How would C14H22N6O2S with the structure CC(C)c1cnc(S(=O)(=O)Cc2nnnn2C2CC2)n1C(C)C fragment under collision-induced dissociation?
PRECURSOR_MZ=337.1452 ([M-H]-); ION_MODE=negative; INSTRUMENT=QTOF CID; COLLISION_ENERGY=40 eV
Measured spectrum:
Ion m/z: 93.045 108.069 109.077 119.048 125.068 132.057 133.076 147.080 149.108 151.125 159.089 174.104 176.120 188.116 204.114 212.051 252.082 294.128
Int.: 26 159 294 23 23 23 37 653 30 85 27 21 219 38 141 113 89 999
Ion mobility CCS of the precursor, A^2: 178.8
